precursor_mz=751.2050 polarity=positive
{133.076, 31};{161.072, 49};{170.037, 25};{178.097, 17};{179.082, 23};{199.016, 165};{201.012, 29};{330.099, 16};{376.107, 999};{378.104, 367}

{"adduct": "[2M+H]+", "neutral_mass": "375.0986", "formula": "C18H18ClN3O4", "rdbe": "11", "groups": "carboxylic acid; amide; methoxy; benzene ring; pyrimidine; aryl chloride", "smiles": "COc1ccc(C(NC(=O)C2CCc3ncncc3C2)C(=O)O)cc1Cl", "instrument": "Bruker timsTOF Pro 2", "collision_energy": "stepped 20/40/60 eV", "ccs": "253.8"}
